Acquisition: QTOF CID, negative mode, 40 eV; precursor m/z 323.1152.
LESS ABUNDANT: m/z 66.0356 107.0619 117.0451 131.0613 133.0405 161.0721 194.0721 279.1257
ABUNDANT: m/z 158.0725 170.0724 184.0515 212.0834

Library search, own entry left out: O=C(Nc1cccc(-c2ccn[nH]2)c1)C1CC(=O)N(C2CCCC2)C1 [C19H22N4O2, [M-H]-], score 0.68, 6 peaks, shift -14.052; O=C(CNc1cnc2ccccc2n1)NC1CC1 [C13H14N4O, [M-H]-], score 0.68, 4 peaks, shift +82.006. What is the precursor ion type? [M-H]-. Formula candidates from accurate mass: C17H16N4O3 (+0.7 ppm), C14H20ClF3N2O (+2.6 ppm), C12H25ClN4S2 (+4.8 ppm), C17H16F4N2 (-7.7 ppm), C15H23F3S2 (+9.7 ppm); 51 CHNOPSFCl formulas within 10 ppm. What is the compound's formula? C17H16N4O3. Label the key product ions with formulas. 279.1257 C16H15N4O-; 212.0834 C12H10N3O-; 194.0721 C12H8N3-; 184.0515 C10H6N3O-; 170.0724 C10H8N3-; 158.0725 C9H8N3-; 107.0619 C6H7N2-; 66.0356 C4H4N-. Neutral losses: CO2 (carbon dioxide) to 279.1257. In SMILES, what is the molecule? O=C(CCn1cccc1)Nc1cccc(-n2ccc(C(=O)O)n2)c1.
